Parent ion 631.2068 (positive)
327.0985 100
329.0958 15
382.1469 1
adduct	[2M+Na]+
formula	C15H17ClN4O
instrument	Bruker timsTOF Pro 2
collision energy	20 eV
ccs	242.8
